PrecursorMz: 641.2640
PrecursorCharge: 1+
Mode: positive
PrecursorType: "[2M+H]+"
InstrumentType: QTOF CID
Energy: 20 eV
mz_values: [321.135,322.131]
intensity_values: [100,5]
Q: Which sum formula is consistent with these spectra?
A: C18H16N4O2
Q: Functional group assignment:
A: amide; benzene ring; pyrazole
Q: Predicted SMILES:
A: CC(=O)Nc1ccc(C(=O)Nc2ccc(-c3cc[nH]n3)cc2)cc1
